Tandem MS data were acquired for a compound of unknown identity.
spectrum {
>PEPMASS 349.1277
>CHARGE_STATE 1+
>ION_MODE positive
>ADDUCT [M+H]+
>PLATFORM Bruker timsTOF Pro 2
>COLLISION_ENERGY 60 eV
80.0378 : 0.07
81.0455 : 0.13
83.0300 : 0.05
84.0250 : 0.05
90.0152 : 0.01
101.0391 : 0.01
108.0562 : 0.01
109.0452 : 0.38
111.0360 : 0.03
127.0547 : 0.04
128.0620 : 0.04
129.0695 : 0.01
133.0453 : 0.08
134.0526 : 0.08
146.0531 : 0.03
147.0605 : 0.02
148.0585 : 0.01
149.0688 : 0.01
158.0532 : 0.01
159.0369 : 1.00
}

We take [M+H]+, so the intact neutral weighs 349.1277 - 1.0073 = 348.1204 Da.
89 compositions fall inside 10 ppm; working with C17H15F3N4O (+1.8 ppm; RDBE 11).
Assigned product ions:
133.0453 C9H6F+, loss of C8H10F2N4O
127.0547 C10H7+, loss of C7H9F3N4O
109.0452 C7H6F+, loss of C10H10F2N4O; fluorobenzyl
Correct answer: Cc1ccc(F)cc1C1(c2noc(-c3cc(C(F)F)n(C)n3)n2)CC1 with formula C17H15F3N4O
